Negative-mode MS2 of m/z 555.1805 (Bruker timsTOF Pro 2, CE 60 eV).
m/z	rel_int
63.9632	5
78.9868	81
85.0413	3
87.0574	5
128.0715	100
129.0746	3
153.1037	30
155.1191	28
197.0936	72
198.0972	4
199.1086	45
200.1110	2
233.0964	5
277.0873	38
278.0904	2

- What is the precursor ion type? [2M-H]-
- Candidate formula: C10H18N2O5S
- Assign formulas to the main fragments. 233.0964 C9H17N2O3S-; 199.1086 C9H15N2O3-; 197.0936 C9H13N2O3-; 155.1191 C8H15N2O-; 153.1037 C8H13N2O-; 128.0715 C6H10NO2-; 87.0574 C3H7N2O-; 78.9868 CH3O2S-
- Compound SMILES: N(C)(CC(=O)N1CCC(C)(C(=O)O)C1)S(C)(=O)=O
